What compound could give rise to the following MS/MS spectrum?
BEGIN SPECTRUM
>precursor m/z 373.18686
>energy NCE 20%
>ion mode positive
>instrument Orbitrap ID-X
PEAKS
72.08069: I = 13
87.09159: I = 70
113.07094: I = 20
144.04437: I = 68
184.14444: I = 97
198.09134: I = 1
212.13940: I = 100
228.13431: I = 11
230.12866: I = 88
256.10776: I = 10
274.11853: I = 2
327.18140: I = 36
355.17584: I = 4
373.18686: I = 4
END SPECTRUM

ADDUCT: [M+H]+
NEUTRAL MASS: 372.1798
PRECURSOR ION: C19H25N4O4+
FRAGMENTS: 327.18140 C18H23N4O2+, 230.12866 C13H16N3O+, 212.13940 C10H18N3O2+, 184.14444 C9H18N3O+, 144.04437 C9H6NO+, 113.07094 C5H9N2O+, 87.09159 C4H11N2+, 72.08069 C4H10N+
NEUTRAL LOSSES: CH2O2 (formic acid (or H2O + CO)) to 327.18140
DIAGNOSTIC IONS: 72.08069 = valine immonium
FORMULA: C19H24N4O4
RDBE: 10
GROUPS: carboxylic acid, amide, urea, benzene ring, indole, piperazine
SMILES: CC(C)C(NC(=O)N1CCN(C(=O)c2cc3ccccc3[nH]2)CC1)C(=O)O
